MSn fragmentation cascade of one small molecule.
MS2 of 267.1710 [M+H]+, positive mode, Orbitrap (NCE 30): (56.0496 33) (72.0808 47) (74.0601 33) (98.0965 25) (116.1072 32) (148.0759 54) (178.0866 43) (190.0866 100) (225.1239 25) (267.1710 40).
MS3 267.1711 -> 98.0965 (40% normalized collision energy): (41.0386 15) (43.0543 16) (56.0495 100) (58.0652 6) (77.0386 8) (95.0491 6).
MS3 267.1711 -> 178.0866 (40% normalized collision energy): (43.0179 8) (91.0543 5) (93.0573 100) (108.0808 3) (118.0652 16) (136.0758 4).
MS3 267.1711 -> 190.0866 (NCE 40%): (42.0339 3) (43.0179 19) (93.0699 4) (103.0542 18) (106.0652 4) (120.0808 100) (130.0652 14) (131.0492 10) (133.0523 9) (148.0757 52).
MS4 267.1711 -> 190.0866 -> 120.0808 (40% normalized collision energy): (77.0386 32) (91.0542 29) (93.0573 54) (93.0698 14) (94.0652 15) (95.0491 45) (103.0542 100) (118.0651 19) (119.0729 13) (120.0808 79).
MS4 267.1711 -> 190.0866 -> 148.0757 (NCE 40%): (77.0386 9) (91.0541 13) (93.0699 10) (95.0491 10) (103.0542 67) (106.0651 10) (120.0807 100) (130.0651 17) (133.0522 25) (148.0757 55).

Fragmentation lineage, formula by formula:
C14H23N2O3+ -(C8H11NO3)-> C6H12N+
C14H23N2O3+ -(C4H11NO)-> C10H12NO2+
C14H23N2O3+ -(C3H11NO)-> C11H12NO2+ -(C3H2O2)-> C8H10N+
C14H23N2O3+ -(C3H11NO)-> C11H12NO2+ -(C2H2O)-> C9H10NO+
formula: C14H22N2O3
smiles: CC(=O)Nc1ccc(OCC(O)CNC(C)C)cc1
name: practolol
